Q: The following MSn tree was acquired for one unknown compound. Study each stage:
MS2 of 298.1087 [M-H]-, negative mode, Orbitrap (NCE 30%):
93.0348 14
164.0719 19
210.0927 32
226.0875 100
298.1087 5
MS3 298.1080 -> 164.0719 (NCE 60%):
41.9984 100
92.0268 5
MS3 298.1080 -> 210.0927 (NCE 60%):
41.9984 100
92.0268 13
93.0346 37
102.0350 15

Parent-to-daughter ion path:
C17H16NO4- -(C8H6O2)-> C9H10NO2-
C17H16NO4- -(C3H4O3)-> C14H12NO-
- Composition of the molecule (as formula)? C17H17NO4
- Annotation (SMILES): CCOc1ccc(C(=O)NCc2cccc(C(=O)O)c2)cc1
